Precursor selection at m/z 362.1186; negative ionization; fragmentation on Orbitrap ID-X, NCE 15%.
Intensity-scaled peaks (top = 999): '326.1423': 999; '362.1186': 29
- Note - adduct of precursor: [M+Cl]-
- Formula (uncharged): C17H18FN5O
- What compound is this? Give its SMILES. O=C(c1cc2cc(F)ccc2[nH]1)N1CCCC(Cn2ccnn2)C1
